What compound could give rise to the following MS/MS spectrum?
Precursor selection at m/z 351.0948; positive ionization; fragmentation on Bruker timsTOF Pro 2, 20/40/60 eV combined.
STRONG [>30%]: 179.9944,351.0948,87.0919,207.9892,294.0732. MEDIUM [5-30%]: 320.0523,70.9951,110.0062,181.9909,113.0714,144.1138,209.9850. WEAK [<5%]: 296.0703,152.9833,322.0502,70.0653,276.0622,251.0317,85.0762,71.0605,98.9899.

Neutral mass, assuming [M+H]+: 351.0948 - 1.0073 = 350.0875 Da.
How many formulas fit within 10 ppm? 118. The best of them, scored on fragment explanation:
C9H17F3N4O5S +1.0 ppm, 91%
C15H18N4O2S2 +1.2 ppm, 96%
C12H14ClF3N6O +1.6 ppm, 89%
C11H14F3N6O2P +2.1 ppm, 90%
With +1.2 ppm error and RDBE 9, C15H18N4O2S2 fits the fragments better than the alternatives.
Peak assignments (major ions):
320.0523 C14H14N3O2S2+, loss of methylamine (CH5N)
294.0732 C13H16N3OS2+, loss of C2H3NO
207.9892 C9H6NOS2+, loss of C6H13N3O
179.9944 C8H6NS2+, loss of C7H13N3O2
144.1138 C6H14N3O+, loss of C9H5NOS2
113.0714 C5H9N2O+, loss of C10H10N2OS2
110.0062 C5H4NS+, loss of C10H15N3O2S
87.0919 C4H11N2+, loss of C11H8N2O2S2
Cleavage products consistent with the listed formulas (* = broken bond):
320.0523 *C(=O)N1CCN(C(=O)Cc2csc(-c3ccsc3)n2)CC1
294.0732 *N1CCN(C(=O)Cc2csc(-c3ccsc3)n2)CC1
207.9892 *C(=O)Cc1csc(-c2ccsc2)n1
179.9944 *Cc1csc(-c2ccsc2)n1
With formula C15H18N4O2S2, the structure that explains the spectrum is CNC(=O)N1CCN(C(=O)Cc2csc(-c3ccsc3)n2)CC1.
